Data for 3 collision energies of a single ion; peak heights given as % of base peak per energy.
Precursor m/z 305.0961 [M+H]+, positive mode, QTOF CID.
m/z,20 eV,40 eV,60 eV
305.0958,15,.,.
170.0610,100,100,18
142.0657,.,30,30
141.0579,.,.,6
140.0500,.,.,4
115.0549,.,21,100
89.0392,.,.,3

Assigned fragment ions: 170.0610 C11H8NO+, 142.0657 C10H8N+
What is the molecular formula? C15H16N2O3S
Inferred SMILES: CS(=O)(=O)C1CN(C(=O)c2c[nH]cc2-c2ccccc2)C1
